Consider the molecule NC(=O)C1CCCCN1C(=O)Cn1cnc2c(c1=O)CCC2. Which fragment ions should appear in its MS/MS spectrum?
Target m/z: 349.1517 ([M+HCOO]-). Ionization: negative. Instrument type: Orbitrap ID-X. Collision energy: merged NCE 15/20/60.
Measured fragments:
#M/Z	Relative
41.998	37
44.998	1000
135.056	57
149.072	99
153.067	306
303.146	250
